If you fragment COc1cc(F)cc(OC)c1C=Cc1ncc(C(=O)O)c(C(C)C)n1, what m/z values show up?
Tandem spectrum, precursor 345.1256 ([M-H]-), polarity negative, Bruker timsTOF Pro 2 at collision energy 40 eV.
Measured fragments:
151.020;0.36
208.063;0.41
209.036;0.26
224.059;0.26
227.062;0.34
237.068;0.68
258.082;0.48
273.106;1.00
Ion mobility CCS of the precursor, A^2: 196.0
